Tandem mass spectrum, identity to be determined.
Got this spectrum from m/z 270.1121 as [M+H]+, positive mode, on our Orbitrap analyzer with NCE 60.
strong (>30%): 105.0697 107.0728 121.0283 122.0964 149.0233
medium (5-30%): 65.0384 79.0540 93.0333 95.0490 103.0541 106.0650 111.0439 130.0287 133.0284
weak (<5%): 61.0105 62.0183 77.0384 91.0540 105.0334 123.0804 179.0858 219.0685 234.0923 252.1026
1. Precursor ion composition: C16H16NO3+
2. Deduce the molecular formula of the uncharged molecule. C16H15NO3
3. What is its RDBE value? 10
4. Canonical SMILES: O=C(Nc1c(C)cccc1C)c1ccccc1C(=O)O
5. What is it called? Ftaxilide
